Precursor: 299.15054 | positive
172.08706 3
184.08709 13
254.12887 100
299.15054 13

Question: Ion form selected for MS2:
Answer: [M+H]+
Question: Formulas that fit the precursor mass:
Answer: C8H20ClFN8O (0.0 ppm), C16H18N4O2 (+1.0 ppm), C13H27FO2S2 (-1.3 ppm), C14H23N2O3P (-4.6 ppm); 13 CHNOPSFCl formulas within 5 ppm
Question: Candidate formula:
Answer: C16H18N4O2
Question: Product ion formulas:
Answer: 254.12887 C15H16N3O+; 184.08709 C11H10N3+
Question: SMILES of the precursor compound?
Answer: NC(=O)C1(O)CCN(c2ccnc(-c3ccccc3)n2)CC1
Question: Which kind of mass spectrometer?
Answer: Orbitrap ID-X
Question: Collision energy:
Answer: NCE 45
